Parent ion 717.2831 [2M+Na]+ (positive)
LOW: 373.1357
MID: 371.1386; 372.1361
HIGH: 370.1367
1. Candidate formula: C18H22FN3OS
2. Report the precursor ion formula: C36H44F2N6NaO2S2+
3. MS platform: Bruker timsTOF Pro 2
4. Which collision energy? 20 eV
5. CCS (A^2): 259.8
